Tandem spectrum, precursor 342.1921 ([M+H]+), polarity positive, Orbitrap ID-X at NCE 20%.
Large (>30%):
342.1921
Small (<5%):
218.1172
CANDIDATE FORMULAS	C18H23N5O2 (-1.0 ppm), C13H26F3N5S (-3.7 ppm), C12H29Cl2N7 (-3.9 ppm); 16 CHNOPSFCl formulas within 5 ppm
FORMULA	C18H23N5O2
SMILES	CN(C)c1nc(N2CCCC2)ncc1NC(=O)COc1ccccc1
